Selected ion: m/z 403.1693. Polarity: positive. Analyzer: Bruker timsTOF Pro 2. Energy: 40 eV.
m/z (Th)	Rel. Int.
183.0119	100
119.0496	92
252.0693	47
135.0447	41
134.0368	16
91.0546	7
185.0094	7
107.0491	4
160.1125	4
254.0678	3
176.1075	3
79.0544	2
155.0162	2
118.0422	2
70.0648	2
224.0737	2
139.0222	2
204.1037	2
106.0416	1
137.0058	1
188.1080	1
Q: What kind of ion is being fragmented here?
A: [M+H]+
Q: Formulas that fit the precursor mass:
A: C14H23F5N6S (-1.2 ppm), C21H26N2O4S (+1.7 ppm), C26H23FO3 (-2.7 ppm), C21H27ClN4S (-6.1 ppm), C20H25F3O5 (-8.4 ppm); 132 CHNOPSFCl formulas within 10 ppm
Q: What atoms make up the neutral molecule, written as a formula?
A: C21H26N2O4S
Q: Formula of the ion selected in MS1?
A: C21H27N2O4S+
Q: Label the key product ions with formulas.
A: 252.0693 C12H14NO3S+, 183.0119 C8H7O3S+, 119.0496 C8H7O+
Q: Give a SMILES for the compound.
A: CCCOc1ccccc1NC(=O)c1cc(S(=O)(=O)N2CCCC2)ccc1C
Q: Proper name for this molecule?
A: 2-methyl-N-(2-propoxyphenyl)-5-(pyrrolidine-1-sulfonyl)benzamide
